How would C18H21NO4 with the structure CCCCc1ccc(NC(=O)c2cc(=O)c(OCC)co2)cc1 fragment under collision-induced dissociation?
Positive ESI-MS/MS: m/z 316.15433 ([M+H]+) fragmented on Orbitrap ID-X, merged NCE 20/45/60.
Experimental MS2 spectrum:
316.15433 100 C18H22NO4+
113.02296 78 C5H5O3+
288.12304 25 C16H18NO4+
232.06035 8 C12H10NO4+
106.06481 5 C7H8N+
228.10171 4 C14H14NO2+
139.00234 4 C6H3O4+
67.01749 4 C4H3O+
95.01238 4 C5H3O2+
130.06484 3 C9H8N+
260.12832 2 C15H18NO3+
146.05974 2 C9H8NO+
186.12738 2
55.01759 2
